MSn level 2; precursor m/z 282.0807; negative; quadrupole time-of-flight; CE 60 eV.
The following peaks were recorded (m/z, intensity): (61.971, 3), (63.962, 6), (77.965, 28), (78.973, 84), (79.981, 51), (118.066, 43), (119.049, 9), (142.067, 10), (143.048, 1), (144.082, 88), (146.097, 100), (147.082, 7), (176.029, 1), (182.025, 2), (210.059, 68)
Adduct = [M-H]-
Formula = C13H17NO4S
Name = 3-(5,6,7,8-tetrahydronaphthalene-2-sulfonamido)propanoic acid
Smiles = O=C(O)CCNS(=O)(=O)c1ccc2c(c1)CCCC2
